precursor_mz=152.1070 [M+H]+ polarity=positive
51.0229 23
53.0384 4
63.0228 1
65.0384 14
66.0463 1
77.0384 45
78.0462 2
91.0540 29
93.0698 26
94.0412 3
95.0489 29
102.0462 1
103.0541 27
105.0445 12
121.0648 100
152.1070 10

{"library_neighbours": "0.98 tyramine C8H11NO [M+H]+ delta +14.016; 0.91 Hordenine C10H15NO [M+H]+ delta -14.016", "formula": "C9H13NO", "fragments": "121.0648 C8H9O+; 103.0541 C8H7+; 95.0489 C6H7O+; 93.0698 C7H9+; 91.0540 C7H7+; 77.0384 C6H5+; 65.0384 C5H5+", "diagnostic_ions": "91.0540 = benzyl/tropylium, 77.0384 = phenyl", "class": "Benzenoids > Benzene and substituted derivatives", "name": "N-Methyltyramine", "smiles": "CNCCc1ccc(O)cc1", "reported_from": "Hordeum vulgare, Vachellia rigidula, among others", "instrument": "Orbitrap ID-X, MSn scans merged into one pseudo-MS2", "collision_energy": "merged NCE 15/20/40/60"}
